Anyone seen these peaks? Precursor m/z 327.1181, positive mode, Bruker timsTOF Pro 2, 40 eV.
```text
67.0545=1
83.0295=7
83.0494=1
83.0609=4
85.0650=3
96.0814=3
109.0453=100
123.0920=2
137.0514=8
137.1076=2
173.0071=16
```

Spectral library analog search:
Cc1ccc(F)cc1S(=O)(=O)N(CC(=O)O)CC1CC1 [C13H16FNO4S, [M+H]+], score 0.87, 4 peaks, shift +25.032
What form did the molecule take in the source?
[M+H]+
What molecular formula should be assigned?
C15H19FN2O3S
Assign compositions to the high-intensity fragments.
173.0071 C7H6FO2S+, 109.0453 C7H6F+, 83.0609 C4H7N2+
Informative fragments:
109.0453 = fluorobenzyl
SMILES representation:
Cc1cc(S(=O)(=O)N(CCC#N)CC2CCOC2)ccc1F
